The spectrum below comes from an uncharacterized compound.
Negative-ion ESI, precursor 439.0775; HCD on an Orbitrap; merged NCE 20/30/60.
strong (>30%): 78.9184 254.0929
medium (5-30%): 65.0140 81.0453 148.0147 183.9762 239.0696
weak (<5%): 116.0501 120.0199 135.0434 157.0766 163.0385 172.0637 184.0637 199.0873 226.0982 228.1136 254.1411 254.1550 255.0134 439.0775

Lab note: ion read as [M-H]-, so M = 439.0775 + 1.0073 = 440.0848 Da.
The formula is C21H21BrN4O2 (0.0 ppm, RDBE 13).
With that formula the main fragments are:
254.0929 C14H12N3O2-, loss of C7H8BrN
239.0696 C13H9N3O2-, loss of C8H11BrN
183.9762 C7H7BrN-, loss of C14H13N3O2
81.0453 C4H5N2-, loss of C17H15BrN2O2
78.9184 Br-, loss of C21H20N4O2; bromide
Identified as c1ccccc1Cc1cc(C(=O)N(C)CC(=O)Nc2ccc(Br)cc2C)n[nH]1 (molecular formula C21H21BrN4O2).
Isomeric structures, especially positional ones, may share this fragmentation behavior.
